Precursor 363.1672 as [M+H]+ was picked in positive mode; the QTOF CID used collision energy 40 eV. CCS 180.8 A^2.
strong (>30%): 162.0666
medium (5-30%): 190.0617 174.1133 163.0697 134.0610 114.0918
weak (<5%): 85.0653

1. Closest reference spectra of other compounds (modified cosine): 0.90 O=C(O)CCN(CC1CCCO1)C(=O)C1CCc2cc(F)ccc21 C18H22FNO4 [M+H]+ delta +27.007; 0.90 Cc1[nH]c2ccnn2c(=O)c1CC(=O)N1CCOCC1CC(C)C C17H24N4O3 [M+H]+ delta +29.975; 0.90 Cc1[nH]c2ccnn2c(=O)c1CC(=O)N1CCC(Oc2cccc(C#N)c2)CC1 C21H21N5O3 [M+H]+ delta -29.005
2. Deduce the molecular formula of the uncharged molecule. C17H22N4O5
3. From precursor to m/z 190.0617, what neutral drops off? C8H15NO3
4. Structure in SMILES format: Cc1[nH]c2ccnn2c(=O)c1CC(=O)N(CCC(=O)O)CC1CCCO1
